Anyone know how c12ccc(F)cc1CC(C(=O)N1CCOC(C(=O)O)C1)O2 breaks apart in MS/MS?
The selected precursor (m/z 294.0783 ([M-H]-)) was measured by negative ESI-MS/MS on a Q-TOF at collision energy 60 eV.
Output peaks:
Product m/z	RA
101.0389	15.5
121.0445	5.5
135.0259	75.3
137.0404	88.5
143.0143	8.2
148.0336	43.7
149.0405	100.0
162.0306	3.3
162.0358	8.8
176.0516	6.0
206.0600	2.6
CCS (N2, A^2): 236.9
